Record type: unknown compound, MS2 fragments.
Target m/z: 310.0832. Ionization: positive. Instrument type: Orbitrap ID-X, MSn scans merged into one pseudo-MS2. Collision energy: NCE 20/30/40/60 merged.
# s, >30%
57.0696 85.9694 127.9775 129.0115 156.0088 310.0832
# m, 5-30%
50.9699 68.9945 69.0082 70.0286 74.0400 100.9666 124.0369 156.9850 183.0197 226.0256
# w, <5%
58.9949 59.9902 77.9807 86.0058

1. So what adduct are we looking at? [M+H]+
2. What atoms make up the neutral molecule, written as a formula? C11H14F3N3O2S
3. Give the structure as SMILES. CC(C)(C)C(=O)NC1(C(F)(F)F)N=C2SCCN2C1=O
